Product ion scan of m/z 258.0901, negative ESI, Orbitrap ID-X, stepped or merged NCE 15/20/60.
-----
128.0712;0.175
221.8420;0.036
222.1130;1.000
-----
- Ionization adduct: [M+Cl]-
- How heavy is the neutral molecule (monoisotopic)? 223.1208
- Formula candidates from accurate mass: C10H19F2NS (+0.3 ppm), C12H17NO3 (-0.6 ppm), C7H18ClN5O (+3.2 ppm), C6H18N5O2P (+4.0 ppm)
- What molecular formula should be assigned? C12H17NO3
- Assign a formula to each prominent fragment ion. 222.1130 C12H16NO3-, 128.0712 C6H10NO2-
- Groups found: carboxylic acid, amide
- Known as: 1-(Cyclopent-3-ene-1-carboxamido)cyclopentane-1-carboxylic acid
- Elucidated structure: O=C(NC1(C(=O)O)CCCC1)C1CC=CC1
